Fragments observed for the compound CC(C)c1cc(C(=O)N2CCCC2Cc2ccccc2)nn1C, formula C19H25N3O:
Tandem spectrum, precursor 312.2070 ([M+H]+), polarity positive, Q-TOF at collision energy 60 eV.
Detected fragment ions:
91.0549   2.1% C7H7+, 93.0454   3.2% C5H5N2+, 107.0607   5.0% C6H7N2+, 108.0688   27.8% C6H8N2+, 136.0637   31.8% C7H8N2O+, 151.0871   100.0% C8H11N2O+
Ion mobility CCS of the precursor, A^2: 176.7
